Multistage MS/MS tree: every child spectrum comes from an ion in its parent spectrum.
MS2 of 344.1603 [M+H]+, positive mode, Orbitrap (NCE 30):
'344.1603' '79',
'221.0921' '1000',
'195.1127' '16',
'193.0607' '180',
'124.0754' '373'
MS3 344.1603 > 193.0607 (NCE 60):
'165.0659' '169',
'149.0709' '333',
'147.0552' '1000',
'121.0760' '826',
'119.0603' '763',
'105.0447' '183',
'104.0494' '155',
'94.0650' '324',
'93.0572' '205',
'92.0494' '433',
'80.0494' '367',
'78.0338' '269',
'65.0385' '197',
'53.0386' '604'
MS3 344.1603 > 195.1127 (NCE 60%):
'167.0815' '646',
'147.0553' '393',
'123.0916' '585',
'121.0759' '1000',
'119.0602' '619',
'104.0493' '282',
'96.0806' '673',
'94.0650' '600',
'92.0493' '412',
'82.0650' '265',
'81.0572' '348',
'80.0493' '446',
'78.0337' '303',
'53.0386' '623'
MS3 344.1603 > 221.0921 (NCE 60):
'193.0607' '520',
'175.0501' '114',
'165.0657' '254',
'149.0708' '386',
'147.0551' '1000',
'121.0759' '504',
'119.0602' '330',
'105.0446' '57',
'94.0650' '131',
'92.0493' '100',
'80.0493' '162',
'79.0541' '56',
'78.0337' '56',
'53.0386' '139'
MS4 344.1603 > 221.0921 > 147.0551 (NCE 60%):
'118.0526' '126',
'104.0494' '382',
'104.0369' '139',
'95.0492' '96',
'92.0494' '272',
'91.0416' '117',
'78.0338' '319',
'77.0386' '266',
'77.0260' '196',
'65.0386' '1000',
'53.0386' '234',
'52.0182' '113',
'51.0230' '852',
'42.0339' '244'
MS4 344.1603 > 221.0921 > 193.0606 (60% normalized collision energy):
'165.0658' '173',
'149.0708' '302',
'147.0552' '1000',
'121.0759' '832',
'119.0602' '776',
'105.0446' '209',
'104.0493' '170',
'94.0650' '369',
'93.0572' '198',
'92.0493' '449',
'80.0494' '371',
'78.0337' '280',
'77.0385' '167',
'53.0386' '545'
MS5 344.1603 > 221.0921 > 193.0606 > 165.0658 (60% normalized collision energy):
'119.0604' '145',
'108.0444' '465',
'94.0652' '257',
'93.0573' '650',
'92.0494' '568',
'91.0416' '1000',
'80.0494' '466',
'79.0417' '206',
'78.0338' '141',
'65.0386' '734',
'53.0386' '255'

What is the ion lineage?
C18H22N3O4+ -(C9H13NO)-> C9H9N2O3+
C18H22N3O4+ -(C8H7NO2)-> C10H15N2O2+
C18H22N3O4+ -(C7H9NO)-> C11H13N2O3+ -(C3H6O2)-> C8H7N2O+
C18H22N3O4+ -(C7H9NO)-> C11H13N2O3+ -(C2H4)-> C9H9N2O3+ -(CO)-> C8H9N2O2+
What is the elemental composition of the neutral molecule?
C18H21N3O4
Molecular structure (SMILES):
CCOC(=O)c1cc(NC(=O)Nc2cccc(OC)c2)c(C)nc1C
